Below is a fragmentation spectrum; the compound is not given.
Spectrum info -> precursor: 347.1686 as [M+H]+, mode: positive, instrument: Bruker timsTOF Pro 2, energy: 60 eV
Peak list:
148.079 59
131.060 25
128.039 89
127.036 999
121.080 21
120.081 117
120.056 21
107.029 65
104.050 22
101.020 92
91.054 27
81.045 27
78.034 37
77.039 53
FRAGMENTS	127.036 C7H5F2+; 107.029 C7H4F+; 77.039 C6H5+
FORMULA	C18H20F2N4O
RDBE	10
SMILES	c1(C(=O)N(CC)Cc2ccc(F)c(F)c2)ccc(N2CCCC2)nn1
